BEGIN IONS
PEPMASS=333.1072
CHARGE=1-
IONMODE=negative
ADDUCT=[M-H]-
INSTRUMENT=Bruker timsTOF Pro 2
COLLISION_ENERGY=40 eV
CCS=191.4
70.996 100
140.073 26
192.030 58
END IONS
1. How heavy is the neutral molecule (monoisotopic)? 334.1151
2. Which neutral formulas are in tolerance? C17H19FN2O2S (-1.9 ppm), C25H15F (-3.9 ppm), C19H23ClOS (-4.0 ppm), C12H14F4N6O (-6.1 ppm); 74 CHNOPSFCl formulas within 10 ppm
3. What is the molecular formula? C17H19FN2O2S
4. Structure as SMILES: Cc1nc(-c2ccc(F)cc2)sc1C(=O)NC1(CO)CCCC1
5. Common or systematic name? 2-(4-fluorophenyl)-N-[1-(hydroxymethyl)cyclopentyl]-4-methyl-1,3-thiazole-5-carboxamide
